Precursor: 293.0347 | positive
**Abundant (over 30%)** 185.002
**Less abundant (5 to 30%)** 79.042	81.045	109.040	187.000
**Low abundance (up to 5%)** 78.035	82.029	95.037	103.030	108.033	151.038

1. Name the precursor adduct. [M+H]+
2. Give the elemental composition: C11H8N4O4S
3. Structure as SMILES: O=S(=O)(Nc1nnc(-c2ccco2)o1)c1cccnc1
4. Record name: N-[5-(furan-2-yl)-1,3,4-oxadiazol-2-yl]pyridine-3-sulfonamide
5. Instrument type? Bruker timsTOF Pro 2
6. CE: 40 eV
7. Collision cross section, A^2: 168.7
